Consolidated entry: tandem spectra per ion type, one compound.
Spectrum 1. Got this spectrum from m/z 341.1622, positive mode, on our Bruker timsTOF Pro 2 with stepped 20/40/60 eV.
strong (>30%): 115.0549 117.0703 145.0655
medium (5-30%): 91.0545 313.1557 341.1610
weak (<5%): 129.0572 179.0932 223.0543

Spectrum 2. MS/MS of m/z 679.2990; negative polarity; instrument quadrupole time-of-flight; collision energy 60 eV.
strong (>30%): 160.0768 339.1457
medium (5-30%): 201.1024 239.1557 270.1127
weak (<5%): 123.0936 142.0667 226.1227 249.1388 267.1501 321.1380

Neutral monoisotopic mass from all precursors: 340.1549 from 341.1622 as [M+H]+, 340.1531 from 679.2990 as [2M-H]-.
FORMULA: C18H20N4O3
FRAGMENTS: from the [M+H]+ precursor, 179.0932 C8H11N4O+, 145.0655 C10H9O+, 117.0703 C9H9+, 115.0549 C9H7+, 91.0545 C7H7+
SMILES: O=C(NC1CC(C(=O)O)CC1n1ccnn1)c1cccc2c1CCC2
